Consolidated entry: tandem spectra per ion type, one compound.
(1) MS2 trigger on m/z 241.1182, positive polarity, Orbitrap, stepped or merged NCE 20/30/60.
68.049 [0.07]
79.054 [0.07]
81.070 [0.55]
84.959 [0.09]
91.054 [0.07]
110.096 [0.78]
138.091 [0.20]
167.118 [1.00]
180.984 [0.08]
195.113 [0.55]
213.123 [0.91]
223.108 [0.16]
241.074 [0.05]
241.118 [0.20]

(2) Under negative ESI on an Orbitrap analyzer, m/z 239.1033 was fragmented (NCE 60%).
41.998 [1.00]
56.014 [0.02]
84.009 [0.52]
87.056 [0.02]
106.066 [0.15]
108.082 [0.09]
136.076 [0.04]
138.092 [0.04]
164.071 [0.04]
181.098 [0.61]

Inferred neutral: 240.1109 from 241.1182 as [M+H]+; 240.1106 from 239.1033 as [M-H]-
Question: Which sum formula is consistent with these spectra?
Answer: C11H16N2O4
Question: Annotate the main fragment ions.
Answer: from the [M+H]+ precursor, 213.123 C10H17N2O3+, 195.113 C10H15N2O2+, 167.118 C9H15N2O+, 110.096 C7H12N+, 81.070 C6H9+
Question: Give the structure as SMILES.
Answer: CN1C(=O)N(CC(=O)O)C(=O)C12CCCCC2
